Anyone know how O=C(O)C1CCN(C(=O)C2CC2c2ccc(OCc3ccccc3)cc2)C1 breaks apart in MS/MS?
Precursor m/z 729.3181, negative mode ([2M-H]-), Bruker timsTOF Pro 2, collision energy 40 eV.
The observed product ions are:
strong (>30%): 364.156 [C22H22NO4-]
medium (5-30%): 320.166 [C21H22NO2-]
CCS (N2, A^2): 268.3
